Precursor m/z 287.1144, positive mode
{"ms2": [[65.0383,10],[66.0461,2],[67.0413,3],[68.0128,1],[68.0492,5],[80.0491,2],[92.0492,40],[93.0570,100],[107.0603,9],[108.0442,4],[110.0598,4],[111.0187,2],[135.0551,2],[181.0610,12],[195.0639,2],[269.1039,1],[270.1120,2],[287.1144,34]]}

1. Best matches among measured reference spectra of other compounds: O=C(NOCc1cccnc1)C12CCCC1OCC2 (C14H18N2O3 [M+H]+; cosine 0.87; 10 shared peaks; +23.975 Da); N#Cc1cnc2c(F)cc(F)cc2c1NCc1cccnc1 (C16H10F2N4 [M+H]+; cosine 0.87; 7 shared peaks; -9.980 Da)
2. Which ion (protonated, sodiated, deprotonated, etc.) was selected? [M+H]+
3. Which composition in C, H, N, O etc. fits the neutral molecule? C14H14N4O3
4. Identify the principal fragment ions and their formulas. 110.0598 C6H8NO+; 108.0442 C6H6NO+; 107.0603 C6H7N2+; 93.0570 C6H7N+; 92.0492 C6H6N+
5. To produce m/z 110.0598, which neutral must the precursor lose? C8H7N3O2
6. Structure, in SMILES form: O=C(NOCc1cccnc1)c1cc(=O)[nH]c(C2CC2)n1
7. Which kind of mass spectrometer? Orbitrap ID-X
8. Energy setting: merged NCE 20/30/60
